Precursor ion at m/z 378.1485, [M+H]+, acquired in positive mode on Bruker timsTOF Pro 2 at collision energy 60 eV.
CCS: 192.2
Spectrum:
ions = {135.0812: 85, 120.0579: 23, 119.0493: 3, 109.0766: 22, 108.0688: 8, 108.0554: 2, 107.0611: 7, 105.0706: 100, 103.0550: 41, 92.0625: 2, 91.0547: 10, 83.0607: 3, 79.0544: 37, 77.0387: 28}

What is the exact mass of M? 377.1409
Q: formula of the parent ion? C18H24N3O4S+
Note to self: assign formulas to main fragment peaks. 135.0812 C9H11O+, 109.0766 C6H9N2+, 108.0688 C6H8N2+, 105.0706 C8H9+, 103.0550 C8H7+, 91.0547 C7H7+, 79.0544 C6H7+, 77.0387 C6H5+
Telltale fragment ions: 91.0547 = benzyl/tropylium; 77.0387 = phenyl
What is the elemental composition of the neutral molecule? C18H23N3O4S
Unsaturation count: 9
Enter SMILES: COc1cccc(C(C)C(=O)N2CCS(=O)(=O)CC2c2cnn(C)c2)c1
